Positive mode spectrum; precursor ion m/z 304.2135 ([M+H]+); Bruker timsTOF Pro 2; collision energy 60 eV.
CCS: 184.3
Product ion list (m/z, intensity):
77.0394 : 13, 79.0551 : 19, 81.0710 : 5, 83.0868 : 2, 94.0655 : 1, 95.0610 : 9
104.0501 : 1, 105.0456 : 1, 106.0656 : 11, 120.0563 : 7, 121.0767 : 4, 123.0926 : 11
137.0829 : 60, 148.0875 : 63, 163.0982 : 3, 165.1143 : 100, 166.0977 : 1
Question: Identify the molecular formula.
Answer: C16H25N5O
Question: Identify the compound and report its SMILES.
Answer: CNC(=O)C1CCC(Nc2nc(N)nc3c2CCCC3)CC1
Question: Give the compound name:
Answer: 4-[(2-amino-5,6,7,8-tetrahydroquinazolin-4-yl)amino]-N-methylcyclohexane-1-carboxamide
